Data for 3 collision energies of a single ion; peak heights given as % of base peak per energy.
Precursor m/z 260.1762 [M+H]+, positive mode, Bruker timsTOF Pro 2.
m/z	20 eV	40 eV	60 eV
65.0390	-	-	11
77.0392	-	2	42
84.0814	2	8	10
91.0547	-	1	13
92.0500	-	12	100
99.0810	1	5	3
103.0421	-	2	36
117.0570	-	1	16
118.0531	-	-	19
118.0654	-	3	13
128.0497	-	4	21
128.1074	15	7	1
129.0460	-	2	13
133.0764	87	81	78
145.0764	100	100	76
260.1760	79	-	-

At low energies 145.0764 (C9H9N2+) dominates the spectrum; 92.0500 (C6H6N+) does so at high energies.
Q: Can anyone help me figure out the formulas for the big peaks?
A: 145.0764 C9H9N2+, 133.0764 C8H9N2+, 129.0460 C8H5N2+, 128.1074 C7H14NO+, 128.0497 C9H6N+, 118.0531 C7H6N2+, 92.0500 C6H6N+, 77.0392 C6H5+
Q: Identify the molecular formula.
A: C15H21N3O
Q: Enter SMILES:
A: CC(NCc1nc2ccccc2n1C)C1CCCO1
